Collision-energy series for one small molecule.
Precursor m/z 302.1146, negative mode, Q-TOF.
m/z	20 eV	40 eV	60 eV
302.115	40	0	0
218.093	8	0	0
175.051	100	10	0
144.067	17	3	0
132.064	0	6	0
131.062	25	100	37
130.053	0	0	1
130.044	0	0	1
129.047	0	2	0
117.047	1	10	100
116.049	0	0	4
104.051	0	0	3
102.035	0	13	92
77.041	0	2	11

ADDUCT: [M-H]-
FORMULA: C15H17N3O4
SMILES: O=C(O)CC1CN(C(=O)Cn2ncc3ccccc32)CCO1
